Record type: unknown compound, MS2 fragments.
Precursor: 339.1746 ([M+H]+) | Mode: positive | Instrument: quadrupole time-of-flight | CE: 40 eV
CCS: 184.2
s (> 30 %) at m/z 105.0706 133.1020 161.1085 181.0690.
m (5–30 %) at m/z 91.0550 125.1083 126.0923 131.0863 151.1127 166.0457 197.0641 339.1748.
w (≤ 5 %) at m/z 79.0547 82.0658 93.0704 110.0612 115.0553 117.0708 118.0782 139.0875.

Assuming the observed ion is [M+H]+, M is 339.1746 - 1.0073 = 338.1673 Da.
Candidate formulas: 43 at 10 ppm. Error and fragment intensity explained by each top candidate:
C17H26N2O3S +2.7 ppm, 100%
C11H27N6O2PS +5.7 ppm, 85%
C14H22N6O4 -8.7 ppm, 96%
Assigning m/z 197.0641 as C10H13O2S+ works for C17H26N2O3S; the same peak has no subformula in C14H22N6O4.
Fragment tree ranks C17H26N2O3S first (+2.7 ppm, RDBE 6).
Observed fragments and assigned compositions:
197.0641 C10H13O2S+, loss of C7H14N2O
181.0690 C10H13OS+, loss of C7H14N2O2
166.0457 C9H10OS+, loss of C8H17N2O2
133.1020 C10H13+, loss of C7H14N2O3S
126.0923 C7H12NO+, loss of C10H15NO2S
Which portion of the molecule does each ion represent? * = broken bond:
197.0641 *S(=O)(=O)c1ccc(C(C)(C)C)cc1
133.1020 *c1ccc(C(C)(C)C)cc1
126.0923 *CC1CCN(C)C(=O)C1
Taken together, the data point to CN1CCC(CNS(=O)(=O)c2ccc(C(C)(C)C)cc2)CC1=O (C17H26N2O3S).
